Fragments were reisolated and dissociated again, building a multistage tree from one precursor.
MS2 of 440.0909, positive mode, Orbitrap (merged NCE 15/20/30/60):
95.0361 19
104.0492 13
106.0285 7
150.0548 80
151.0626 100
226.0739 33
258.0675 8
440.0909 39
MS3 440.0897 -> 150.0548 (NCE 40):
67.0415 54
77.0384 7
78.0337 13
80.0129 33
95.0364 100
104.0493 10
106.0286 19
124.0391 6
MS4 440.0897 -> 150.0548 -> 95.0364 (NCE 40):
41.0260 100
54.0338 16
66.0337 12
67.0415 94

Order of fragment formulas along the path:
C21H18N3O6S+ -(C13H10N2O4S)-> C8H8NO2+ -(C3H3O)-> C5H5NO+
How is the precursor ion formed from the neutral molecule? [M+H]+. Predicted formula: C21H17N3O6S. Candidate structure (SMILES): CN1C(=O)c2cc(S(=O)(=O)Nc3ccc4c(c3)OCCO4)ccc2Oc2cccnc21.
